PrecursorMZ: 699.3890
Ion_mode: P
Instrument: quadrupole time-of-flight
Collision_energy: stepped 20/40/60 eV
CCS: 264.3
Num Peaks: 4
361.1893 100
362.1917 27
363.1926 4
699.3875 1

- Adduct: [2M+Na]+
- Monoisotopic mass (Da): 338.1994
- Top-ranked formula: C21H26N2O2
